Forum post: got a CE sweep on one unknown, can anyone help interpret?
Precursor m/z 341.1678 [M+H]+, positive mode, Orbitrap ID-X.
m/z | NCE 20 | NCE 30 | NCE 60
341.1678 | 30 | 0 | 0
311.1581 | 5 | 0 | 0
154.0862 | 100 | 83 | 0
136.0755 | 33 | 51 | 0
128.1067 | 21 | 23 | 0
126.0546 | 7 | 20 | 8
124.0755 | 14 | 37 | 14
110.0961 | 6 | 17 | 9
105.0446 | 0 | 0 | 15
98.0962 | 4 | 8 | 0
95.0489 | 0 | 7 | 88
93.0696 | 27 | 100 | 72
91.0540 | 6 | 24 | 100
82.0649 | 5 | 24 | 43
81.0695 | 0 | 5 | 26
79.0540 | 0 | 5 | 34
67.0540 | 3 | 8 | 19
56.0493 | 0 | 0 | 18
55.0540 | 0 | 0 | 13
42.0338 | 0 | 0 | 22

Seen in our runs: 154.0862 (C8H12NO2+) tops the low-energy scan, 91.0540 (C7H7+) tops the high-energy scan.
- Main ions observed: 154.0862 C8H12NO2+, 136.0755 C8H10NO+, 128.1067 C7H14NO+, 126.0546 C6H8NO2+, 124.0755 C7H10NO+, 110.0961 C7H12N+, 105.0446 C6H5N2+, 95.0489 C6H7O+
- What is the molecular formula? C17H22F2N2O3
- 2D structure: CC(COc1ccc(F)cc1F)NC(=O)N1CCC2(CCO2)CC1
